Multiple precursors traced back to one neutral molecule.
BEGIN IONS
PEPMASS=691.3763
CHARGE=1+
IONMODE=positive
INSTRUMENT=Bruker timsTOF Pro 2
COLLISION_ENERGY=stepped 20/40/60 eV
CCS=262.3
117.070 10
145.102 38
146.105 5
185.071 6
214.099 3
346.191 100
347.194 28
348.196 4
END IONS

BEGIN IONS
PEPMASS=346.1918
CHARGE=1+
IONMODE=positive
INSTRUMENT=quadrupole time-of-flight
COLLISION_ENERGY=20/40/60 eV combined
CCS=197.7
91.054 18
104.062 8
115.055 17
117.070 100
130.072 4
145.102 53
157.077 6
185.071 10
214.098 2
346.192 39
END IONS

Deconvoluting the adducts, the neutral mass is 345.1845 from 691.3763 as [2M+H]+; 345.1845 from 346.1918 as [M+H]+.
1. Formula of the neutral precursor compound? C22H23N3O
2. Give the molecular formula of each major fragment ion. from the [M+H]+ precursor, 185.071 C11H9N2O+; 145.102 C11H13+; 117.070 C9H9+; 115.055 C9H7+; 91.054 C7H7+
3. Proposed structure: c1cc(-n2cccn2)ccc1CC(=O)NCc1ccc(C2CCC2)cc1
